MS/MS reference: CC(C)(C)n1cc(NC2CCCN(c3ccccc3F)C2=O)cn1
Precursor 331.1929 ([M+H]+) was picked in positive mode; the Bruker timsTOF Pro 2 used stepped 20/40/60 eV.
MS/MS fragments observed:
83.0481:7[C5H7O+] 94.0404:13[C4H4N3+] 109.0763:11[C6H9N2+] 119.0608:6[C7H7N2+] 122.0405:13[C7H5FN+] 136.0874:85[C7H10N3+] 164.0876:100[C10H11FN+] 192.1503:50 257.1209:14[C14H14FN4+] 275.1311:69[C14H16FN4O+] 313.1830:6[C18H22FN4+] 331.1934:49[C18H24FN4O+]
Collision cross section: 182.8
